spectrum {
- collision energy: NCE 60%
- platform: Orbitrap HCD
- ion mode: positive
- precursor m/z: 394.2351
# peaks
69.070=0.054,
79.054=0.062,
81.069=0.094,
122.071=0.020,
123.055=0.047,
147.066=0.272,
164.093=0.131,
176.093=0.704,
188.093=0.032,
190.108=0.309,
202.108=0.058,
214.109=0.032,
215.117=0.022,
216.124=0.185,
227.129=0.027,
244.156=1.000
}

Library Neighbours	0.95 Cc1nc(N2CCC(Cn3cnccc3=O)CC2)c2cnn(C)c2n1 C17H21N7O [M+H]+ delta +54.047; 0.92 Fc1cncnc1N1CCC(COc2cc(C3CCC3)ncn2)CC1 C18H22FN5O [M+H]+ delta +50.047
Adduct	[M+H]+
Neutral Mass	393.2277
Formula	C21H27N7O
Fragments	244.156 C13H18N5+; 190.108 C9H12N5+; 176.093 C8H10N5+
Smiles	Cc1nc(N2CCC(COc3cc(C4CCC4)ncn3)CC2)c2cnn(C)c2n1
